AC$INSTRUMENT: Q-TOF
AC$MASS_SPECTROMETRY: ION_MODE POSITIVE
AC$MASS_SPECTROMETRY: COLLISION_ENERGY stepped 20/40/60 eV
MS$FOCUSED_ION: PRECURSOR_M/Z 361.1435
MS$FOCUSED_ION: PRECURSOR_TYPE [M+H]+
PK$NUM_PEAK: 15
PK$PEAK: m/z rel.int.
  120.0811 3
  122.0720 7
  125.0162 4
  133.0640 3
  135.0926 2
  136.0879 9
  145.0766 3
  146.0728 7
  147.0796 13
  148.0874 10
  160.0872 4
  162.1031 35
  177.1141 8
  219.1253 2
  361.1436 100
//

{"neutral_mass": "360.1353", "precursor_ion": "C18H22ClN4O2+", "fragments": "177.1141 C9H13N4+; 162.1031 C9H12N3+; 148.0874 C8H10N3+", "diagnostic_ions": "125.0162 = chlorobenzyl", "formula": "C18H21ClN4O2", "rdbe": "10", "groups": "amide, benzene ring, piperidine, pyrimidine, aryl chloride", "smiles": "C(Oc1ccc(Cl)c(C)c1)C(=O)N1CCCC(c2ccnc(N)n2)C1"}
